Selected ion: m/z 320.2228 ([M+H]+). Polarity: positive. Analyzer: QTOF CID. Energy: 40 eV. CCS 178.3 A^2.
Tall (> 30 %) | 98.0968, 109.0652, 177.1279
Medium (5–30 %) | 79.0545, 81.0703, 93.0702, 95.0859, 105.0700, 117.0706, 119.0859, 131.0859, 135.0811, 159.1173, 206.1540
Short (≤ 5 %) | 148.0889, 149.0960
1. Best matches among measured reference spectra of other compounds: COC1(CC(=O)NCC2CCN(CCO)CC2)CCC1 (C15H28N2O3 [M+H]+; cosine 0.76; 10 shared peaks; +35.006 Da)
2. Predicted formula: C19H29NO3
3. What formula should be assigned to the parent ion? C19H30NO3+
4. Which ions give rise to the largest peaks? 177.1279 C12H17O+; 159.1173 C12H15+; 135.0811 C9H11O+; 131.0859 C10H11+; 109.0652 C7H9O+; 98.0968 C6H12N+; 93.0702 C7H9+; 81.0703 C6H9+
5. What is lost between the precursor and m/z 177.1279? C7H13NO2
6. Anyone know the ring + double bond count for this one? 6
7. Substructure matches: amide; alcohol; piperidine; furan
8. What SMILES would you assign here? CCc1ccc(C2CC(C)CCN2C(=O)CC2(O)CCCC2)o1
